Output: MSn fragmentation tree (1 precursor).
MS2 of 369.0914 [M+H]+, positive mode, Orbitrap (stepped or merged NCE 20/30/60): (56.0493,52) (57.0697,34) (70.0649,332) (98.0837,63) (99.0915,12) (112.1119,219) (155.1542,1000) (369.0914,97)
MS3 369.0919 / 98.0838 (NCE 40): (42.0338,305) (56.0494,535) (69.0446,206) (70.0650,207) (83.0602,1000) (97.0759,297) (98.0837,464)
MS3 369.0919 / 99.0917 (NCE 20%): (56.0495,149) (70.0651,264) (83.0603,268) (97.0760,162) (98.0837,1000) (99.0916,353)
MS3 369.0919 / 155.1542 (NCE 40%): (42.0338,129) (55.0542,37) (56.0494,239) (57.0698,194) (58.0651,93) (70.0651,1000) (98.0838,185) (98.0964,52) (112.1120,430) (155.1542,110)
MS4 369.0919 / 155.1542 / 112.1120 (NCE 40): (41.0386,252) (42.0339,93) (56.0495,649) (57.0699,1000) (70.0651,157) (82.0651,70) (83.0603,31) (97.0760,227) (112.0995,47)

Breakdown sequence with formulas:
C15H22BrN4O2+, minus C10H12BrN2O2 gives C5H10N2+
C15H22BrN4O2+, minus C10H11BrN2O2 gives C5H11N2+
C15H22BrN4O2+, minus C6H3BrN2O2 gives C9H19N2+, minus C2H5N gives C7H14N+
- Formula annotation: C15H21BrN4O2
- SMILES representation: CC(C)CN1CCN(Cc2nnc(-c3ccc(Br)o3)o2)CC1
